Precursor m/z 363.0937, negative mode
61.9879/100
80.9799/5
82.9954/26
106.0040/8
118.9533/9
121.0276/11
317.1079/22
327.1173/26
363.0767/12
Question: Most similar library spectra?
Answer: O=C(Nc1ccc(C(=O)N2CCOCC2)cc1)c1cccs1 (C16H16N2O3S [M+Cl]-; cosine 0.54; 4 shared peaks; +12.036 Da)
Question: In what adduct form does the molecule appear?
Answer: [M+Cl]-
Question: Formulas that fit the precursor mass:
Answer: C18H20N2O2S (-0.8 ppm), C9H22FN6O2PS (-1.1 ppm), C18H17F5 (-2.3 ppm); 27 CHNOPSFCl formulas within 5 ppm
Question: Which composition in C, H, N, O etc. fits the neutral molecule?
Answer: C18H20N2O2S
Question: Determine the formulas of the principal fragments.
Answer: 327.1173 C18H19N2O2S-, 82.9954 C4H3S-, 80.9799 C4HS-
Question: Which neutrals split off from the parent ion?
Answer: ClH (hydrogen chloride) to 327.1173
Question: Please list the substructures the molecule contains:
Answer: amide, benzene ring, piperidine, thiophene
Question: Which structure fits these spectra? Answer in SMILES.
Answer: CC1CCN(C(=O)c2cccc(NC(=O)c3cccs3)c2)CC1
Question: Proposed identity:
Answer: N-{3-[(4-methylpiperidin-1-yl)carbonyl]phenyl}thiophene-2-carboxamide
Question: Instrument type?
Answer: Orbitrap ID-X
Question: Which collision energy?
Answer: stepped or merged NCE 15/20/60
